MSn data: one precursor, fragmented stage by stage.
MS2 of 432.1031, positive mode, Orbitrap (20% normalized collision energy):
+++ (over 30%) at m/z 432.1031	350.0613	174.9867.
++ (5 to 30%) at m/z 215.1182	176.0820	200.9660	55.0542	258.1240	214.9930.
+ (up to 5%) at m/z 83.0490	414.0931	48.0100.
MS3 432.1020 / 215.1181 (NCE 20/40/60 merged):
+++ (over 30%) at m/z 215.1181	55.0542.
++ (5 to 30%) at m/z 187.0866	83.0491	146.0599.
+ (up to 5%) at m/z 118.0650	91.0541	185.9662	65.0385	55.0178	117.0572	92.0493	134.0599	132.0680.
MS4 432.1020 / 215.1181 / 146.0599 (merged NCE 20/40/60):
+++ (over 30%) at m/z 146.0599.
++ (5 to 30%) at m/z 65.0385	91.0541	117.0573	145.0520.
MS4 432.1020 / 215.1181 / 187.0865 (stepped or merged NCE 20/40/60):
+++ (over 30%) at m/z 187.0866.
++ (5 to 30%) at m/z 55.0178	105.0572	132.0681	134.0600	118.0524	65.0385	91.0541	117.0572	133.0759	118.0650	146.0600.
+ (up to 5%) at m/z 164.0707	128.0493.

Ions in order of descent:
C19H23BrN5O2+, minus C6H8BrN3O gives C13H15N2O+, minus C4H7N gives C9H8NO+
C19H23BrN5O2+, minus C6H8BrN3O gives C13H15N2O+, minus C2H4 gives C11H11N2O+
{"adduct": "[M+H]+", "formula": "C19H22BrN5O2", "smiles": "CC(=NNC(=O)c1c(Br)c(C)nn1C)c1cccc(NC(=O)C2CCC2)c1"}
